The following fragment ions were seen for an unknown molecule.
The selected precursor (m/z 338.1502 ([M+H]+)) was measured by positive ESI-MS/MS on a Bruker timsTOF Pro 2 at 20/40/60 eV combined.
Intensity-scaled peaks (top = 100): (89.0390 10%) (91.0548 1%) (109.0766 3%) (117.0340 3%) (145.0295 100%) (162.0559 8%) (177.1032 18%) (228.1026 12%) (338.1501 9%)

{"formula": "C19H19N3O3", "name": "N-[1-(5-cyclopropyl-1,2,4-oxadiazol-3-yl)cyclopentyl]-1-benzofuran-3-carboxamide", "smiles": "O=C(NC1(c2noc(C3CC3)n2)CCCC1)c1coc2ccccc12"}
